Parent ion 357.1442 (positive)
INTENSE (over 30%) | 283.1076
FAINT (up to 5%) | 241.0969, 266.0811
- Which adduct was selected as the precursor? [M+H]+
- What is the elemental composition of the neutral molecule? C19H20N2O5
- Annotated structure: CCOC(=O)C1=C(N)OC(C)=C(C(C)=O)C12C(=O)N(C)c1ccccc12
- MS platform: Orbitrap ID-X
- CE: NCE 20
